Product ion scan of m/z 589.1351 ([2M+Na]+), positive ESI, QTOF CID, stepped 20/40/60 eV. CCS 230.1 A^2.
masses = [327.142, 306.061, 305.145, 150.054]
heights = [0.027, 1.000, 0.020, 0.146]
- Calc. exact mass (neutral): 283.0724
- What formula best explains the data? C12H14ClN3O3
